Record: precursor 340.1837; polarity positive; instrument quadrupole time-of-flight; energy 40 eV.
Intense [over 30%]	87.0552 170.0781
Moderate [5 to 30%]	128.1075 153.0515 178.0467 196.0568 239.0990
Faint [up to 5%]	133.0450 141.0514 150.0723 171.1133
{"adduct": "[M+H]+", "neutral_mass": "339.1758", "formula": "C17H23F2N3O2", "smiles": "CC(C)(C)C(=O)NCCNC(=O)N1CCc2c(F)ccc(F)c2C1"}
